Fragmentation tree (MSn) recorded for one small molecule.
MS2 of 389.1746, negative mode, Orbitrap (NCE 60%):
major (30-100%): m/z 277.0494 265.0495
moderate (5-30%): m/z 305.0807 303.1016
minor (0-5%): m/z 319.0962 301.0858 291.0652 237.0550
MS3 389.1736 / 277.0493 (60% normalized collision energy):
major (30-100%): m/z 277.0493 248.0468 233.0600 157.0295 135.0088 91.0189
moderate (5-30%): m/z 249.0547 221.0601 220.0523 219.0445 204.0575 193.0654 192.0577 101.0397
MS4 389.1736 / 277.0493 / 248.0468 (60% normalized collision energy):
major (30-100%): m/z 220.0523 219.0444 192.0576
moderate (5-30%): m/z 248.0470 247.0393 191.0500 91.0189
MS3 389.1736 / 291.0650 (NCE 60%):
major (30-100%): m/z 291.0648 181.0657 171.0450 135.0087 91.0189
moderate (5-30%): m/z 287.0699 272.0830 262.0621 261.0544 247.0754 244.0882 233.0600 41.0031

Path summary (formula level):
C25H25O4-, minus C7H14 gives C18H11O4-
{"adduct": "[M-H]-", "formula": "C25H26O4", "class": "Isoflav-2-enes", "np_class": "Shikimates and Phenylpropanoids; Isoflavonoids; Isoflavones", "smiles": "CC(C)=CCCC(C)=CCc1cc(-c2coc3cc(O)ccc3c2=O)ccc1O", "name": "Corylifol A"}
